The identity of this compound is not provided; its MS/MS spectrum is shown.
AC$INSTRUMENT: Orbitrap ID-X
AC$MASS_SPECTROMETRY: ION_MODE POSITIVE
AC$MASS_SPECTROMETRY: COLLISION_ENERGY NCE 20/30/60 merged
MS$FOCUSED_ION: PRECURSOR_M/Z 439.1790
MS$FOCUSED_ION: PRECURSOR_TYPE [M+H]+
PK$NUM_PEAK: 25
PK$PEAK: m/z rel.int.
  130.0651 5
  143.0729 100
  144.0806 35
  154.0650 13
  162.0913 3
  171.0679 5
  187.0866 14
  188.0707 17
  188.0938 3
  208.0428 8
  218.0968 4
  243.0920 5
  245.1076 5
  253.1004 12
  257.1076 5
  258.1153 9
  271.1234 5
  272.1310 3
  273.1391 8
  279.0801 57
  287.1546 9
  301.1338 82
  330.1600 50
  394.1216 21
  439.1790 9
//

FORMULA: C23H26N4O3S
NAME: 5-(DIMETHYLSULFAMOYL)-1-ETHYL-N-[2-(1H-INDOL-3-YL)ETHYL]-1H-INDOLE-2-CARBOXAMIDE
SMILES: CCn1c(C(=O)NCCc2c[nH]c3ccccc23)cc2cc(S(=O)(=O)N(C)C)ccc21
